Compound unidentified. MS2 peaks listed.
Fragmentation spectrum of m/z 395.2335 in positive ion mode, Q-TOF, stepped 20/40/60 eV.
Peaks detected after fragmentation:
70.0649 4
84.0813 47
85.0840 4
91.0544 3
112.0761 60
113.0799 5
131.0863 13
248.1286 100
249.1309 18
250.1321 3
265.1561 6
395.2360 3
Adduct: [M+H]+. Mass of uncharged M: 394.2256. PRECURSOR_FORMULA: C24H31N2O3+. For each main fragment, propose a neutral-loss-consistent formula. 248.1286 C14H18NO3+, 112.0761 C6H10NO+, 84.0813 C5H10N+. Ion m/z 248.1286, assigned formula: C14H18NO3+. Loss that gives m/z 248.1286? C10H13N. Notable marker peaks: 91.0544 = benzyl/tropylium; 70.0649 = pyrrolinium (proline/pyrrolidine immonium). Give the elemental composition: C24H30N2O3. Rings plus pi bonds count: 11. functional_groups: amide; methoxy; secondary amine; benzene ring; pyrrolidine. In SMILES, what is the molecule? c12ccccc1C(NCc1ccc(OCC(=O)N3CCCC3)c(OC)c1)CCC2. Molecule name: 2-(2-methoxy-4-{[(1,2,3,4-tetrahydronaphthalen-1-yl)amino]methyl}phenoxy)-1-(pyrrolidin-1-yl)ethan-1-one.
